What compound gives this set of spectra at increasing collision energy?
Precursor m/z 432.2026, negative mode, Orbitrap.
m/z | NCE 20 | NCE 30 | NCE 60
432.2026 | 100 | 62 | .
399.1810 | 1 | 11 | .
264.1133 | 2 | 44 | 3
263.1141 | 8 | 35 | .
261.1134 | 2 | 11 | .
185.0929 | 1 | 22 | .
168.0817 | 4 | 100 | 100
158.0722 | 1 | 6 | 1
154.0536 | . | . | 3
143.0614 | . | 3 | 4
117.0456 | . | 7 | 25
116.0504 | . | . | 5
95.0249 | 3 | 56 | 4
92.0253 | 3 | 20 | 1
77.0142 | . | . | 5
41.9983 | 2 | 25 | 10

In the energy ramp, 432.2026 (C24H26N5O3-) starts as the base peak and 168.0817 (C12H10N-) ends as it.
1. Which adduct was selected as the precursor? [M-H]-
2. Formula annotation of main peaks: 399.1810 C24H23N4O2-, 264.1133 C16H14N3O-, 263.1141 C12H15N4O3-, 261.1134 C16H13N4-, 185.0929 C8H13N2O3-, 168.0817 C12H10N-, 92.0253 C4H2N3-, 41.9983 CNO-
3. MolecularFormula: C24H27N5O3
4. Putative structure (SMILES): C(=O)(CCCCCCNC(=O)c1cnc(N(c2ccccc2)c2ccccc2)nc1)NO
